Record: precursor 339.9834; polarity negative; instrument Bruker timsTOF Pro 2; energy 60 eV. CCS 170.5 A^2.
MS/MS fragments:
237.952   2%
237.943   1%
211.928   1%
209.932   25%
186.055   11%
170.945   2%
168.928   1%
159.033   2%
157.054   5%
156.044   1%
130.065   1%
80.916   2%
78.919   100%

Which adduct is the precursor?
[M-H]-
Determine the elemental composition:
C13H12BrNO5
Candidate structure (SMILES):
O=C(O)C1CCCN1C(=O)c1cc(Br)c2c(c1)OCO2
